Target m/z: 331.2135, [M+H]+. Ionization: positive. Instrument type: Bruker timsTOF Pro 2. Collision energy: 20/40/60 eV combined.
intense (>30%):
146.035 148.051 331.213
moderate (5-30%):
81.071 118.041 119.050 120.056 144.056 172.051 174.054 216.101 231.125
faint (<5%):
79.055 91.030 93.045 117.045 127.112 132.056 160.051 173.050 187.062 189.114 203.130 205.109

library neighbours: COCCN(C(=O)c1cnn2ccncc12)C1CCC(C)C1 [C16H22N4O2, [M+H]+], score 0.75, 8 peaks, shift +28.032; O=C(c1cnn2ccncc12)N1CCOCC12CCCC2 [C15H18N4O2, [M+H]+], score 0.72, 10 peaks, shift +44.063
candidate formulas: C18H26N4O2 (+2.0 ppm), C16H31N2O3P (-3.0 ppm), C11H23FN10O (+6.6 ppm); 19 CHNOPSFCl formulas within 10 ppm
formula: C18H26N4O2
fragments: 231.125 C12H15N4O+, 172.051 C9H6N3O+, 160.051 C8H6N3O+, 148.051 C7H6N3O+, 146.035 C7H4N3O+, 120.056 C6H6N3+, 118.041 C6H4N3+, 81.071 C6H9+
name: N-(3-ethoxy-2,2-dimethylcyclobutyl)-N-propylpyrazolo[1,5-a]pyrazine-3-carboxamide
smiles: CCCN(C(=O)c1cnn2ccncc12)C1CC(OCC)C1(C)C
